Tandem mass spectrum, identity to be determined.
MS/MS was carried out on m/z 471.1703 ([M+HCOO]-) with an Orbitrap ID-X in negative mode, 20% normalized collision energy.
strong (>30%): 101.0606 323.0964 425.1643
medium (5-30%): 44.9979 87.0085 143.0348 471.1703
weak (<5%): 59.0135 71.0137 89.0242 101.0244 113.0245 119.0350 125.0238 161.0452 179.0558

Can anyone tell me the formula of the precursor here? C18H31O14-
Write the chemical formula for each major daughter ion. 425.1643 C17H29O12-; 323.0964 C12H19O10-; 101.0606 C5H9O2-
Neutral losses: CH2O2 (formic acid from the adduct) to 425.1643
Provide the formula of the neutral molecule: C17H30O12
Class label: Saccharolipids / Acyltrehaloses
Structural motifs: ester; alcohol; glycoside
2D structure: CCC(C)C(=O)OC1C(OC2OC(CO)C(O)C(O)C2O)OC(CO)C(O)C1O
